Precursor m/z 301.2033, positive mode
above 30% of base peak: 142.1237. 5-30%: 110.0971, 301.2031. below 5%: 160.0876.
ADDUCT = [M+H]+
CANDIDATE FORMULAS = C16H29ClN2O (-2.7 ppm), C17H24N4O (+3.4 ppm), C14H28N4OS (-7.9 ppm); 11 CHNOPSFCl formulas within 10 ppm
FORMULA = C17H24N4O
NAME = 3-(methoxymethyl)-1-[(4-methyl-5-phenyl-4H-1,2,4-triazol-3-yl)methyl]piperidine
SMILES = COCC1CCCN(Cc2nnc(-c3ccccc3)n2C)C1
INSTRUMENT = Bruker timsTOF Pro 2
COLLISION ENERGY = stepped 20/40/60 eV
CCS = 173.4
